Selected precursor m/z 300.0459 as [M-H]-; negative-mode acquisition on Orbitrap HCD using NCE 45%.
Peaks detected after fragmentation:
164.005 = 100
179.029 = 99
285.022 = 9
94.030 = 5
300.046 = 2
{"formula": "C14H11N3O3S", "smiles": "COc1ccc2nc(Nc3ncccc3C(=O)O)sc2c1"}
